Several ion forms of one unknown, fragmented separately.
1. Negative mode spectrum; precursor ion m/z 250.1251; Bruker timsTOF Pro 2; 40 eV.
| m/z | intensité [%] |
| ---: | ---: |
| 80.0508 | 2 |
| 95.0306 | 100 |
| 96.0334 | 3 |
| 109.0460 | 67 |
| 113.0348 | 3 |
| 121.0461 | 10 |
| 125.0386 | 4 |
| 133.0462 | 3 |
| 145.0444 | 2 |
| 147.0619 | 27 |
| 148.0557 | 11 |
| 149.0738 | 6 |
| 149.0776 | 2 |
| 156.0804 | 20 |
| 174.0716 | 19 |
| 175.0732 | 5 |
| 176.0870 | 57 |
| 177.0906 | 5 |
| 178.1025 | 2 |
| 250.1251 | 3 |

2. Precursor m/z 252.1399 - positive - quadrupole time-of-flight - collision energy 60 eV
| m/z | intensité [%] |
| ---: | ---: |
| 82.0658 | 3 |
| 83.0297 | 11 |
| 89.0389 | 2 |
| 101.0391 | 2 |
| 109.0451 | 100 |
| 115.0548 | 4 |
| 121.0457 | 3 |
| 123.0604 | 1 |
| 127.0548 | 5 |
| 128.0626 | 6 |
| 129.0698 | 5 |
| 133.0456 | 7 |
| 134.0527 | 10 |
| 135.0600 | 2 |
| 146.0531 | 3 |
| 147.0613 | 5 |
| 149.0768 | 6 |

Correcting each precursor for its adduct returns 251.1324 from 250.1251 as [M-H]-; 251.1326 from 252.1399 as [M+H]+.
formula	C14H18FNO2
fragments	from the [M-H]- precursor, 176.0870 C11H11FN-; 156.0804 C11H10N-; 147.0619 C10H8F-; 109.0460 C7H6F-; 95.0306 C6H4F-
smiles	O=C(O)CCN1CCC(Cc2ccc(F)cc2)C1
